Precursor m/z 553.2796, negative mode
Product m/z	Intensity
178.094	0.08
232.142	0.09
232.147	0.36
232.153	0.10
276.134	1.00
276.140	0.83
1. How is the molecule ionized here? [2M-H]-
2. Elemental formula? C14H19N3O3
3. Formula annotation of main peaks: 276.134 C14H18N3O3-, 232.147 C13H18N3O-
4. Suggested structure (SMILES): n1c(C2CC2)nc(C)c(OC)c1N1CCC(C(=O)O)C1
5. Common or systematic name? 1-(2-cyclopropyl-5-methoxy-6-methylpyrimidin-4-yl)pyrrolidine-3-carboxylic acid
6. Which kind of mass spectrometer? Bruker timsTOF Pro 2
7. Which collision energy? 40 eV
8. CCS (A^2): 233.2
